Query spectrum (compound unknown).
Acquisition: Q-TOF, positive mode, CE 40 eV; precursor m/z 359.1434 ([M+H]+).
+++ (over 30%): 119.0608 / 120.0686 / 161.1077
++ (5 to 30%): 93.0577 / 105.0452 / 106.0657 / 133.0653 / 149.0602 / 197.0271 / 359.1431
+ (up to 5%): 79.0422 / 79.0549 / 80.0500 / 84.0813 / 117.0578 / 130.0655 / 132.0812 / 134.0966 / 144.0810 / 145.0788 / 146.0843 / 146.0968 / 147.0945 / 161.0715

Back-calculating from [M+H]+, 359.1434 - 1.0073 yields a neutral mass of 358.1361 Da.
Taking C19H22N2O3S from the 88 candidates at 10 ppm (+2.8 ppm error, RDBE 10).
MS2 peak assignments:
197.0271 C9H9O3S+, loss of C10H14N2
161.1077 C10H13N2+, loss of C9H10O3S
133.0653 C9H9O+, loss of C10H14N2O2S
120.0686 C7H8N2+, loss of C12H15O3S
119.0608 C7H7N2+, loss of C12H16O3S
ID: CC1CC(c2cccnc2)N(S(=O)(=O)c2ccc3c(c2)CC(C)O3)C1  FORMULA: C19H22N2O3S
